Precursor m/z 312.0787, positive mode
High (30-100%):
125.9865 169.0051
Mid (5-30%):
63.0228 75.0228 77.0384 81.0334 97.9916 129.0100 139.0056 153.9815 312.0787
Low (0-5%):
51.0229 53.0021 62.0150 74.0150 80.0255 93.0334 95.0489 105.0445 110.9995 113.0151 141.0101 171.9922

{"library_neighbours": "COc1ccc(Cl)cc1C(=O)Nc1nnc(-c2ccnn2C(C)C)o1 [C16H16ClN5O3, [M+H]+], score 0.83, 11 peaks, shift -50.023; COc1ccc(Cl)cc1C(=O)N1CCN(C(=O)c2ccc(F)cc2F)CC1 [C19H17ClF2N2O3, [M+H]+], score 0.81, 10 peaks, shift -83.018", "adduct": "[M+H]+", "formula": "C18H14ClNO2", "fragments": "169.0051 C8H6ClO2+; 125.9865 C6H3ClO+; 75.0228 C6H3+", "rdbe": "12", "groups": "amide, methoxy, benzene ring, aryl chloride", "smiles": "COc1ccc(Cl)cc1C(=O)Nc1ccc2ccccc2c1", "name": "5-chloro-2-methoxy-N-(2-naphthyl)benzamide", "instrument": "Orbitrap ID-X, MSn scans merged into one pseudo-MS2", "collision_energy": "stepped or merged NCE 20/30/40/60"}
